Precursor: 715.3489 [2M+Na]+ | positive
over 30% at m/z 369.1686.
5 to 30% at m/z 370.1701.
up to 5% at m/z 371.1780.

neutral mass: 346.1794
formula: C21H22N4O
instrument: Bruker timsTOF Pro 2
collision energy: 20 eV
ccs: 262.9
